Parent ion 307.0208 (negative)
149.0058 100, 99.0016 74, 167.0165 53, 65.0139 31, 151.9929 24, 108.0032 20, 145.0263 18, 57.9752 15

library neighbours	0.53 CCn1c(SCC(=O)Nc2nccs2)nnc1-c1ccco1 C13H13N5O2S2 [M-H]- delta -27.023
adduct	[M-H]-
candidate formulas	C14H5FN6S (+0.1 ppm), C18H6F2O3 (-1.4 ppm), C10H8ClF3N4O2 (-2.3 ppm), C13H12N2O3S2 (-2.8 ppm); 41 CHNOPSFCl formulas within 5 ppm
formula	C13H12N2O3S2
fragments	167.0165 C8H7O2S-, 151.9929 C7H4O2S-, 149.0058 C8H5OS-, 108.0032 C6H4S-, 99.0016 C3H3N2S-, 57.9752 CNS-
smiles	COC(=O)c1ccccc1SCC(=O)Nc1nccs1
instrument	Orbitrap ID-X
collision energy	NCE 60
